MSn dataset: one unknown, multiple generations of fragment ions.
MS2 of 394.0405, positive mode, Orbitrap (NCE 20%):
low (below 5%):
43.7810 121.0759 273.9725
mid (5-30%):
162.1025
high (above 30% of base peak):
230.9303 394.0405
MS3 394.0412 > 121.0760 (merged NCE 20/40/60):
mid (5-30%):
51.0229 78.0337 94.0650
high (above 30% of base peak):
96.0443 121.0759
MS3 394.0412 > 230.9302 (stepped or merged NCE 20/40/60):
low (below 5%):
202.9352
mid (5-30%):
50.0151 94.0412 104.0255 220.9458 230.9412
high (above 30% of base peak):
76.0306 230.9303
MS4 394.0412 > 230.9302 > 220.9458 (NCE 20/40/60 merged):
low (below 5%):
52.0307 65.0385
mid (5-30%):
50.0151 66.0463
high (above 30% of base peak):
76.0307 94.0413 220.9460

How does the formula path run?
C16H17IN3O+ -(C9H8INO)-> C7H9N2+
C16H17IN3O+ -(C9H13N3)-> C7H4IO+
ADDUCT: [M+H]+
FORMULA: C16H16IN3O
SMILES: c1c(I)cccc1C(=O)N1CCN(c2ccccn2)CC1
